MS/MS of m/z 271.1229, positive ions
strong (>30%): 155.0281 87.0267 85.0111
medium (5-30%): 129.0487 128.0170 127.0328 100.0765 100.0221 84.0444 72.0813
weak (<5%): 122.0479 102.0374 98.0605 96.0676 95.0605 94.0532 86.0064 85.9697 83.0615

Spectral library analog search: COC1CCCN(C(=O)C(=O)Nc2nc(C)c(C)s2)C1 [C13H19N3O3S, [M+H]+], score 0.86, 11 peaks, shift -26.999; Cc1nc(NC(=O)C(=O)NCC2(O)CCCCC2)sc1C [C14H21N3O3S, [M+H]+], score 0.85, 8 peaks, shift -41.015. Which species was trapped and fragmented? [M+H]+. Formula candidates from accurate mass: C11H15F5N2 (+0.3 ppm), C11H18N4O2S (+2.1 ppm), C9H23N2O3PS (-4.0 ppm), C13H16F2N2O2 (-8.7 ppm); 21 CHNOPSFCl formulas within 10 ppm. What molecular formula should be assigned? C11H18N4O2S. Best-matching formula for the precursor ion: C11H19N4O2S+. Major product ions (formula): 155.0281 C6H7N2OS+; 129.0487 C5H9N2S+; 127.0328 C5H7N2S+; 100.0765 C5H10NO+; 100.0221 C4H6NS+; 84.0444 C4H6NO+; 72.0813 C4H10N+. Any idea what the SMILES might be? Cc1nc(NC(=O)NCC(C)(C)C(N)=O)sc1C. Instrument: Bruker timsTOF Pro 2. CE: 60 eV. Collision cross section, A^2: 161.0.
